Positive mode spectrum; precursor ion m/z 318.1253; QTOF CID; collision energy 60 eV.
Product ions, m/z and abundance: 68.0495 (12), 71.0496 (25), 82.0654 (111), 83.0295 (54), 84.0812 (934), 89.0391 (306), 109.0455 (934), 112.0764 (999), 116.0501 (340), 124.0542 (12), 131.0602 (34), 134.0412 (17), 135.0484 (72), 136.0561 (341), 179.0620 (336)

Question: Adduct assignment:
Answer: [M+H]+
Question: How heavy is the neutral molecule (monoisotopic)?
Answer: 317.1176
Question: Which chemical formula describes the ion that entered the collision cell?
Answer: C16H17FN3O3+
Question: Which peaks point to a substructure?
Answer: 109.0455 = fluorobenzyl, 84.0812 = tetrahydropyridinium (piperidine type)
Question: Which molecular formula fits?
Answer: C16H16FN3O3
Question: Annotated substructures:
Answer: amide, lactam, benzene ring, aryl fluoride
Question: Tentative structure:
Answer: CN1C(=O)CCCC1C(=O)Nc1nc(-c2ccccc2F)co1
